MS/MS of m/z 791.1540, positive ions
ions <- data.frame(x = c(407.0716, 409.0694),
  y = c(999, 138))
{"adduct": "[2M+Na]+", "formula": "C16H20N2O5S2", "instrument": "Bruker timsTOF Pro 2", "collision_energy": "20 eV", "ccs": "269.6"}
